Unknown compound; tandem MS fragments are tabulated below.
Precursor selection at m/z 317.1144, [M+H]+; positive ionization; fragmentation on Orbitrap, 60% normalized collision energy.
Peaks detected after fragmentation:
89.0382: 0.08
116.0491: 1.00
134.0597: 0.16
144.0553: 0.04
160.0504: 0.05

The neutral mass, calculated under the [M+H]+ assumption, is 317.1144 - 1.0073 = 316.1071 Da.
Only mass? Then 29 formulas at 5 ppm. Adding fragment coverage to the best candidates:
C17H12N6O -0.4 ppm, 100%
C9H16N8O3S +1.6 ppm, 100%
C16H16N2O5 +3.8 ppm, 93%
C14H13FN6O2 -4.0 ppm, 100%
Candidate C17H12N6O preferred (-0.4 ppm, RDBE 15); candidates such as C9H16N8O3S achieve the same coverage only with more heteroatom kinds.
So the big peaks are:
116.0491 C8H6N+, loss of C9H7N5O
89.0382 C7H5+, loss of C10H8N6O
Assigned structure N#Cc1ccccc1Cn1c(-c2nonc2N)nc2ccccc21; molecular formula C17H12N6O.
